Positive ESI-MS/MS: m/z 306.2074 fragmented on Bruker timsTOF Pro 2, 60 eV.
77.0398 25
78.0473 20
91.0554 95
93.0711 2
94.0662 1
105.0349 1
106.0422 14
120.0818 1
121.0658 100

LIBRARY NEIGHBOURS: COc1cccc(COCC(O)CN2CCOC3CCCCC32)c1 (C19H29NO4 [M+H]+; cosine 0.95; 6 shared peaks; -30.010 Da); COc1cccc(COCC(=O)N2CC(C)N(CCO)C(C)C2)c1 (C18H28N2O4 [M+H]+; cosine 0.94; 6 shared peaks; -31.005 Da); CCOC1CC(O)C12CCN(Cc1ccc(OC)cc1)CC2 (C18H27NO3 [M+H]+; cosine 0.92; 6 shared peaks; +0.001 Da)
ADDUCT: [M+H]+
NEUTRAL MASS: 305.1991
CANDIDATE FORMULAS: C11H27N7OS (+1.1 ppm), C18H27NO3 (+3.4 ppm), C15H31NO3S (-7.7 ppm); 10 CHNOPSFCl formulas within 10 ppm
FORMULA: C18H27NO3
SMILES: CCOC1CC(O)C12CCN(Cc1cccc(OC)c1)CC2
NAME: 3-ethoxy-7-[(3-methoxyphenyl)methyl]-7-azaspiro[3.5]nonan-1-ol
